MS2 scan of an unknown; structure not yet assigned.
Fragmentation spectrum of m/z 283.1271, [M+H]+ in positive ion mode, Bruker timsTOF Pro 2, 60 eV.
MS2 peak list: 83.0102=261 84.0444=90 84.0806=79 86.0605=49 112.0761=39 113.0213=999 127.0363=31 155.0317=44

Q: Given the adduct [M+H]+, what is the neutral mass? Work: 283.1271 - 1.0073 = 282.1198 Da.
Elemental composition C11H17F3N2O3 (+2.5 ppm, RDBE 3), picked from 23 formulas within 10 ppm.
The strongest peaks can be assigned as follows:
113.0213 C3H4F3O+, loss of C8H14N2O2
86.0605 C4H8NO+, loss of C7H10F3NO2
84.0806 C5H10N+, loss of C6H8F3NO3
84.0444 C4H6NO+, loss of C7H12F3NO2
83.0102 C2H2F3+, loss of C9H16N2O3
Product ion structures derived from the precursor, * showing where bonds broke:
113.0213 *COCC(F)(F)F
83.0102 *CC(F)(F)F
Record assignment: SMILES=C1CCN(C(=O)CCOCC(F)(F)F)C(C)C(=O)N1; formula=C11H17F3N2O3
Isomers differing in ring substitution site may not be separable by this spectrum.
